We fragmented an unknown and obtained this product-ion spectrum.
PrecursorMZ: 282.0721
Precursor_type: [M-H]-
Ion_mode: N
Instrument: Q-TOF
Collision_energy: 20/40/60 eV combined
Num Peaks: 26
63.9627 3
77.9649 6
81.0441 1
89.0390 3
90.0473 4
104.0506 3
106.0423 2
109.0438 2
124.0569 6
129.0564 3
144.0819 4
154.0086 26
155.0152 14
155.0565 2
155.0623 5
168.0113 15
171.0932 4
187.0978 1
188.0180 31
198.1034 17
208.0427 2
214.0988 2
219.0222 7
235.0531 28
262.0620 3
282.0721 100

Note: [M-H]- assumed; M = 282.0721 + 1.0073 = 283.0794 Da.
Formula: C12H14FN3O2S, +1.1 ppm, RDBE 7 (one of 32 candidates at 10 ppm).
Subformula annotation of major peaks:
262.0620 C12H12N3O2S-, loss of hydrogen fluoride (FH)
235.0531 C11H11N2O2S-, loss of CH2FN
168.0113 C7H6NO2S-, loss of C5H7FN2
154.0086 C5H4N3OS-, loss of C7H9FO
89.0390 C7H5-, loss of C5H8FN3O2S
77.9649 NO2S-, loss of C12H13FN2
63.9627 O2S-, loss of C12H13FN3
Product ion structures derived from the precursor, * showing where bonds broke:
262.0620 *c1cc(C)ccc1S(=O)(=O)NCc1cnn(C)c1
168.0113 *NS(=O)(=O)c1ccc(C)cc1*
89.0390 *c1ccc(C)cc1*
77.9649 *NS(*)(=O)=O
Hence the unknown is Cc1ccc(S(=O)(=O)NCc2cnn(C)c2)c(F)c1, corresponding to C12H14FN3O2S.
